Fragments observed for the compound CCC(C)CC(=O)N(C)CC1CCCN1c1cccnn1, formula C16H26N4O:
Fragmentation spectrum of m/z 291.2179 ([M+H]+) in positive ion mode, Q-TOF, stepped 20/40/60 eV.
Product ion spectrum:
ProductMz	rel. int.
81.0454	5
108.0561	35
120.0562	9
134.0716	7
162.1031	100
182.1546	3
193.1452	39
291.2188	77
